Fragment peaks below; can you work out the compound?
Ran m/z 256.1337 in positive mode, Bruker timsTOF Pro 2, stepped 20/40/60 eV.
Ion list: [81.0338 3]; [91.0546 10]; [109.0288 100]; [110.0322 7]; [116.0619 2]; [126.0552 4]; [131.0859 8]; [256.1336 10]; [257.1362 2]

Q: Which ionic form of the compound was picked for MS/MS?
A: [M+H]+
Q: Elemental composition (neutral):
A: C16H17NO2
Q: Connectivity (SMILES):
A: Cc1ccoc1C(=O)NCC1(c2ccccc2)CC1
